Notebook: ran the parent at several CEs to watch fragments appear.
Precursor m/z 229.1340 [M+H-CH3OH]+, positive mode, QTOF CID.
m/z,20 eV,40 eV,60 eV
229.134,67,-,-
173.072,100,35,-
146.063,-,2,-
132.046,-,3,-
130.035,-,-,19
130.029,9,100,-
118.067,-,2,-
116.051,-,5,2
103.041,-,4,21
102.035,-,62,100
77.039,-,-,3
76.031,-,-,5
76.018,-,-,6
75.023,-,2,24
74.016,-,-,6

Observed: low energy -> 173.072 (C10H9N2O+) base peak; high energy -> 102.035 (C7H4N+) base peak.
1. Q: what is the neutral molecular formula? C15H20N2O2
2. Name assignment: 3-cyano-N-(2-methoxyethyl)-N-(2-methylpropyl)benzamide
3. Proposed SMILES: COCCN(CC(C)C)C(=O)c1cccc(C#N)c1
